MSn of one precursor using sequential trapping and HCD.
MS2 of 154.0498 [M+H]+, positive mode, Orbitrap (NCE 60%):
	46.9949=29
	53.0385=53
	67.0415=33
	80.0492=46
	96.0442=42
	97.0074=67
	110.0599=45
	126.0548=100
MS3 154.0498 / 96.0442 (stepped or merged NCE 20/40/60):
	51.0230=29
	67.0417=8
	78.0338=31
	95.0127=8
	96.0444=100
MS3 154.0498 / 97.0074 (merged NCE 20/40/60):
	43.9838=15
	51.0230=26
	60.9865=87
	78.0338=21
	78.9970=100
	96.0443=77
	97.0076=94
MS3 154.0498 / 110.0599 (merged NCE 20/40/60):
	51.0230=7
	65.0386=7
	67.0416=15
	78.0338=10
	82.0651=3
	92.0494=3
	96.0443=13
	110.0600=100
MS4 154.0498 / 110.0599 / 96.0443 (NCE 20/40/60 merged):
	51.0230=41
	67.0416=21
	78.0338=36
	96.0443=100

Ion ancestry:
C7H8NO3+, minus C2H2O2 gives C5H6NO+
C7H8NO3+, minus CO2 gives C6H8NO+, minus CH2 gives C5H6NO+
formula: C7H7NO3
smiles: Cn1cc(C(=O)O)ccc1=O
